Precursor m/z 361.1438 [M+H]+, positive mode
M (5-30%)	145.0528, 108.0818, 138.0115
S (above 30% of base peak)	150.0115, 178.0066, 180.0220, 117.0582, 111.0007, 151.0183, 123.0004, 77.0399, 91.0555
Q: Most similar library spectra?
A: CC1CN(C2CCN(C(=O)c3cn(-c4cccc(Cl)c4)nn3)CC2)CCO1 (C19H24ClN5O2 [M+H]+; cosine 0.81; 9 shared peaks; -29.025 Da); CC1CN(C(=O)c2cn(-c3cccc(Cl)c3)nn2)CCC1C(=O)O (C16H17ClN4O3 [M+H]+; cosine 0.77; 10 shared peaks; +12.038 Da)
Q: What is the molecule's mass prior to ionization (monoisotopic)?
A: 360.1353
Q: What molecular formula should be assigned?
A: C18H21ClN4O2
Q: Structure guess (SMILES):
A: CCOC1CC2(CCN(C(=O)c3cn(-c4cccc(Cl)c4)nn3)C2)C1
Q: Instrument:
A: Bruker timsTOF Pro 2
Q: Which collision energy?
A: 60 eV
Q: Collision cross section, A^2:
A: 193.8
